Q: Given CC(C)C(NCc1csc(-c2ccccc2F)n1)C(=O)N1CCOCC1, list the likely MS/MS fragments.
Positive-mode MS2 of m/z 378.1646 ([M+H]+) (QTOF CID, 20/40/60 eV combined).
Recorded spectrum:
S [above 30% of base peak]: 192.0285, 263.1020
M [5-30%]: 70.9959, 122.0407, 378.1655
W [below 5%]: 246.0756
Collision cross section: 190.6
